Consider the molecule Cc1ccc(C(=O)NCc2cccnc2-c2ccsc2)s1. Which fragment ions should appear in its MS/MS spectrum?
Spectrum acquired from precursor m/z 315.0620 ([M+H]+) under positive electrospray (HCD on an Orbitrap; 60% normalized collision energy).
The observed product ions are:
117.0569:4 | 125.0052:78 C6H5OS+ | 130.0648:40 | 141.0571:10 | 147.0260:10 | 173.0294:43 C10H7NS+ | 174.0371:100 C10H8NS+
